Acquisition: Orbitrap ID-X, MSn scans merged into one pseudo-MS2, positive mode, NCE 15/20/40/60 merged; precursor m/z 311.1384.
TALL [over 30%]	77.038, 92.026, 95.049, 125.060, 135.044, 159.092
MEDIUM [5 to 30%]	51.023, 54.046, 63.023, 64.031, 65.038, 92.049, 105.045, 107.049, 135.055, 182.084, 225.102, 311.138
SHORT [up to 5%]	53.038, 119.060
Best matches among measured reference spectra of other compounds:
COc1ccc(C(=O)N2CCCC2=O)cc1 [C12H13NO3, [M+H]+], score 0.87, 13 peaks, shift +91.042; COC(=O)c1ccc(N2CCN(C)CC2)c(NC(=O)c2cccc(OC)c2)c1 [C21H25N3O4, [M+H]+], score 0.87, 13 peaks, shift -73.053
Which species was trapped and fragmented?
[M+H]+
Neutral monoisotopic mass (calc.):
310.1317
Formula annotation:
C18H18N2O3
Interpreted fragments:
159.092 C10H11N2+; 135.044 C8H7O2+; 95.049 C6H7O+; 92.026 C6H4O+; 77.038 C6H5+
Suggested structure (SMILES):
COc1cccc(C(=O)N2CC(C)C(=O)Nc3ccccc32)c1
